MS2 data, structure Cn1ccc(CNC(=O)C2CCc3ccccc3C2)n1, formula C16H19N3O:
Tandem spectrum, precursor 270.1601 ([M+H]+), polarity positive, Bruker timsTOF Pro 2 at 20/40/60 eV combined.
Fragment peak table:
91.0547, 32.6 "C7H7+" / 95.0609, 100.0 "C5H7N2+" / 112.0874, 13.7 "C5H10N3+" / 115.0548, 4.2 "C9H7+" / 116.0624, 7.2 "C9H8+" / 129.0702, 4.9 "C10H9+" / 131.0859, 50.9 "C10H11+" / 225.1390, 5.7 / 270.1605, 9.5 "C16H20N3O+"
CCS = 163.2
